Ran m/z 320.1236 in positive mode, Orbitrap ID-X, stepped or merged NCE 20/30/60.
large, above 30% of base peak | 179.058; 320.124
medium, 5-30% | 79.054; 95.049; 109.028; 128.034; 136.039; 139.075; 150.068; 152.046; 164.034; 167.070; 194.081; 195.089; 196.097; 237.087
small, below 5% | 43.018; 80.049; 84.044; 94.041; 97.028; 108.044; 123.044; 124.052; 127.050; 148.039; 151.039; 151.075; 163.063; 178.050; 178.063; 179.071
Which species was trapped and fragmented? [M+H]+
Neutral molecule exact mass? 319.1168
Which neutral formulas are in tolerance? C15H17N3O5 (-1.6 ppm), C10H17F4N3O4 (+2.5 ppm), C8H23ClN5O4P (-4.1 ppm); 21 CHNOPSFCl formulas within 5 ppm
Suggest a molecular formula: C15H17N3O5
Top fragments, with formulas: 194.081 C10H12NO3+, 179.058 C9H9NO3+, 167.070 C9H11O3+
What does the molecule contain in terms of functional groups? amide, methoxy, benzene ring
Structure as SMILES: COc1cc(OC)c(OC)cc1C=NNC(=O)c1cc(C)on1
